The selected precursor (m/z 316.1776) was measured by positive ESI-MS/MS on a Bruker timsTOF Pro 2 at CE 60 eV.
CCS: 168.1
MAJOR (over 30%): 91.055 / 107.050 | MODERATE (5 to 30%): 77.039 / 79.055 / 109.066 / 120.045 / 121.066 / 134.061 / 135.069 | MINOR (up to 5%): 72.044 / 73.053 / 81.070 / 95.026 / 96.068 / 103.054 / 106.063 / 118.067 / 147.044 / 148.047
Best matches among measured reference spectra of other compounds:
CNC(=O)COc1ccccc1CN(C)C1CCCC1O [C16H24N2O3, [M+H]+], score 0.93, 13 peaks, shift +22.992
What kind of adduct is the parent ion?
[M+H]+
Which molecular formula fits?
C16H21N5O2
What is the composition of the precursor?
C16H22N5O2+
Which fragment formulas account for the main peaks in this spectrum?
107.050 C7H7O+; 91.055 C7H7+; 77.039 C6H5+
Which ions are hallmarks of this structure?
91.055 = benzyl/tropylium; 77.039 = phenyl
Rings/DBs:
9
Name:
N-methyl-2-{2-[({5H,6H,7H,8H-[1,2,4]triazolo[1,5-a]pyridin-6-yl}amino)methyl]phenoxy}acetamide
Suggested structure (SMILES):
c1(OCC(=O)NC)ccccc1CNC1CCc2ncnn2C1
